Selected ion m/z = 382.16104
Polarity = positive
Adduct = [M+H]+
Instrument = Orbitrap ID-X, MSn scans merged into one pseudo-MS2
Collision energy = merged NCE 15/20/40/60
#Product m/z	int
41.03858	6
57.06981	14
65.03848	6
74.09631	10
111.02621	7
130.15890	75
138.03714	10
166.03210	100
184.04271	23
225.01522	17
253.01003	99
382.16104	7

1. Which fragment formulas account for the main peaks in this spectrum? 253.01003 C10H9N2O2S2+; 225.01522 C9H9N2OS2+; 138.03714 C7H8NS+; 130.15890 C8H20N+; 57.06981 C4H9+
2. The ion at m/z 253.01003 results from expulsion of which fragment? C8H19N
3. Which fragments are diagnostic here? 57.06981 = butyl cation
4. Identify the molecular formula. C18H27N3O2S2
5. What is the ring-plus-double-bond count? 7
6. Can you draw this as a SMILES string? CCCCN(CCCC)C(=O)CSc1nc2sc(C)c(C)c2c(=O)[nH]1
